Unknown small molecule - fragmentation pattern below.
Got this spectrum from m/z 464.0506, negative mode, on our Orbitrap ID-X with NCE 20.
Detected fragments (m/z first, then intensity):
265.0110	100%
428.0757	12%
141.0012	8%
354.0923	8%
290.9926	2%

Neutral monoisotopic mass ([M+Cl]-): 464.0506 - 34.9694 = 429.0812 Da
Of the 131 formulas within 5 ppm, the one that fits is C20H19N3O4S2 (-1.2 ppm, RDBE 13).
What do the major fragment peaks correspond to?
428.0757 C20H18N3O4S2-, loss of hydrogen chloride (ClH)
265.0110 C11H9N2O2S2-, loss of C9H10ClNO2
141.0012 C6H5O2S-, loss of C14H14ClN3O2S
The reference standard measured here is 2-{[6-(BENZENESULFONYL)PYRIDAZIN-3-YL]SULFANYL}-N-(4-ETHOXYPHENYL)ACETAMIDE, C20H19N3O4S2, CCOc1ccc(NC(=O)CSc2ccc(S(=O)(=O)c3ccccc3)nn2)cc1.
